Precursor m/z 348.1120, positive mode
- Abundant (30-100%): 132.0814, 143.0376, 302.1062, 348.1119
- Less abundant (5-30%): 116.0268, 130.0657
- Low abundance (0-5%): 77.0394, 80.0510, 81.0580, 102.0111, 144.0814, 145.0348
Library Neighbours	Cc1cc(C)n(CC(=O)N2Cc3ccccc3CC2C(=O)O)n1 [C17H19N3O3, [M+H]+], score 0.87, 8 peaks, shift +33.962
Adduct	[M+H]+
Neutral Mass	347.1037
Formula	C17H18ClN3O3
Fragments	302.1062 C16H17ClN3O+, 144.0814 C10H10N+, 143.0376 C6H8ClN2+, 132.0814 C9H10N+, 130.0657 C9H8N+, 80.0510 C5H6N+, 77.0394 C6H5+
Smiles	Cc1nn(CC(=O)N2Cc3ccccc3CC2C(=O)O)c(C)c1Cl
Instrument	Bruker timsTOF Pro 2
Collision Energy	stepped 20/40/60 eV
Ccs	179.2
